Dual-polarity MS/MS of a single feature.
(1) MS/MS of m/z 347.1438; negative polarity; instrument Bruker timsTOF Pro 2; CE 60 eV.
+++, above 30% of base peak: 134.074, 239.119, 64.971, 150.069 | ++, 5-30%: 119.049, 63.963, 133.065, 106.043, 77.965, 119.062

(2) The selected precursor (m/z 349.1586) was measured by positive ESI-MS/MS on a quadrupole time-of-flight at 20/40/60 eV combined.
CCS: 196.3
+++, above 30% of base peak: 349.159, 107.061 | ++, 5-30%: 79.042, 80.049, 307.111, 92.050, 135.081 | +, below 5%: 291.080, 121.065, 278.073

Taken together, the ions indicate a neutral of 348.1511 from 347.1438 as [M-H]-, 348.1513 from 349.1586 as [M+H]+.
Q: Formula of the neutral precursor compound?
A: C18H24N2O3S
Q: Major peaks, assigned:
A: from the [M-H]- precursor, 134.074 C9H10O-, 133.065 C9H9O-, 77.965 NO2S-, 64.971 HO2S-, 63.963 O2S-
Q: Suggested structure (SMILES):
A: CCCOc1ccc(S(=O)(=O)NCc2cccnc2)cc1C(C)C
